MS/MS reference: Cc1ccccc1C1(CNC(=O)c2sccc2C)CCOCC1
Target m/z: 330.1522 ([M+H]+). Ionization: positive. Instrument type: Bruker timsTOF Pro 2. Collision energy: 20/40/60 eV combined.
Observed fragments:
97.0109 72
105.0702 41
125.0061 999
127.0026 54
128.0624 21
142.0326 105
143.0858 45
171.1166 23
238.0898 27
330.1524 113
